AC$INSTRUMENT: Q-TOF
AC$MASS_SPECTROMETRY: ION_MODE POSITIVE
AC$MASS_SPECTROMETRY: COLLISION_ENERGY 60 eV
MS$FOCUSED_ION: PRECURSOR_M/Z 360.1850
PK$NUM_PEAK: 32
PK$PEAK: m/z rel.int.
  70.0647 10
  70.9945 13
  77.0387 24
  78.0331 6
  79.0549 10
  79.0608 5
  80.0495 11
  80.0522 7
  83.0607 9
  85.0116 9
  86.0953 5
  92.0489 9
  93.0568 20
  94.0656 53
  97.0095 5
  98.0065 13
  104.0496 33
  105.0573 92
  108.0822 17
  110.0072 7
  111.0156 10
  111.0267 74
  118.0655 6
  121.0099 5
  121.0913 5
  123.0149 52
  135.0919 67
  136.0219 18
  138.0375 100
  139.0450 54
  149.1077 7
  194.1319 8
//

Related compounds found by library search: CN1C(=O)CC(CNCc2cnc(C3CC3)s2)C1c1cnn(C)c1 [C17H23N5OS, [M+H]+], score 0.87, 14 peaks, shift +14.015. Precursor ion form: [M+H]+. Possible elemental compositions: C18H25N5OS (-0.7 ppm), C16H27FN3O3P (+0.9 ppm), C10H29N7O3S2 (+1.1 ppm), C14H28ClF2N3O3 (-2.8 ppm), C14H31ClFN3O2S (-9.0 ppm); 50 CHNOPSFCl formulas within 10 ppm. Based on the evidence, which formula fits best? C18H25N5OS. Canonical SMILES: Cc1c(C2C(CNCc3cnc(C4CC4)s3)CC(=O)N2C)cnn1C.
